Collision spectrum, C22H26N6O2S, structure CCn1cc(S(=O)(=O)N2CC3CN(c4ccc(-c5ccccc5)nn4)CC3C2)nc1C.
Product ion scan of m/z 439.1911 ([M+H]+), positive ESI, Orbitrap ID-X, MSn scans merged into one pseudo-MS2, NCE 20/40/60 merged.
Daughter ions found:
439.190/100 C22H27N6O2S+; 222.103/23 C14H12N3+; 224.118/19 C14H14N3+; 208.087/15 C13H10N3+; 184.087/13 C11H10N3+; 157.076/12 C10H9N2+; 170.084/7; 198.102/7 C12H12N3+; 77.038/6 C6H5+; 191.048/5; 186.102/5 C11H12N3+; 172.087/5 C10H10N3+; 115.054/5; 265.145/5 C16H17N4+; 56.049/5; 225.114/4
